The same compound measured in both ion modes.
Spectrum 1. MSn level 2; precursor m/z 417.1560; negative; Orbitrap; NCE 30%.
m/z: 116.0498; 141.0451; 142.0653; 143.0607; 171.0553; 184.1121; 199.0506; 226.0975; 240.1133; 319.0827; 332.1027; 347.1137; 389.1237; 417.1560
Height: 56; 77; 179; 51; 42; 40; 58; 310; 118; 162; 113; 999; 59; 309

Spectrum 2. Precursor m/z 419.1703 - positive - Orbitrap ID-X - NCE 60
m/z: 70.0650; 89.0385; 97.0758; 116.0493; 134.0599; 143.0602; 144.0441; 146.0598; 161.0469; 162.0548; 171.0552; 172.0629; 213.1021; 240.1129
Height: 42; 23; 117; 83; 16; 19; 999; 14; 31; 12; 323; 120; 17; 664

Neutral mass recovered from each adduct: 418.1633 from 417.1560 as [M-H]-, 418.1630 from 419.1703 as [M+H]+.
Formula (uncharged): C23H22N4O4. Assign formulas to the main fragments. from the [M-H]- precursor, 347.1137 C19H15N4O3-; 319.0827 C17H11N4O3-; 240.1133 C14H14N3O-; 226.0975 C13H12N3O-; 142.0653 C10H8N-. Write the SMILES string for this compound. n1(CC(=O)Nc2ccc3c(c2)OCCO3)c(-c2nnc(CCC)o2)cc2ccccc21.
